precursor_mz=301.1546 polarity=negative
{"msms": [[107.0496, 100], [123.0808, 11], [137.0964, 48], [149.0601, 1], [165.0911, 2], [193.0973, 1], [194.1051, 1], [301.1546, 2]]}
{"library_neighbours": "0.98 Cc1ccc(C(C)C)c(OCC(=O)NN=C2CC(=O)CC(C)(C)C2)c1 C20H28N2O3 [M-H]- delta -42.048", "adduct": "[M-H]-", "formula": "C17H22N2O3", "fragments": "123.0808 C8H11O-; 107.0496 C7H7O-", "smiles": "Cc1ccccc1OCC(=O)NN=C1CC(=O)CC(C)(C)C1", "instrument": "Orbitrap ID-X", "collision_energy": "30% (normalized)"}
